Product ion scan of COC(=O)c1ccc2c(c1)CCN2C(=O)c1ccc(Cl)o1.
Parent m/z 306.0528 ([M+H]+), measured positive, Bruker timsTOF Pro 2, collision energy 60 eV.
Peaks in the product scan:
128.974; 999 [C5H2ClO2+]
72.984; 468 [C3H2Cl+]
100.979; 112 [C4H2ClO+]
117.058; 80 [C8H7N+]
154.066; 62
118.065; 55 [C8H8N+]
Ion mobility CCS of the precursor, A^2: 167.8
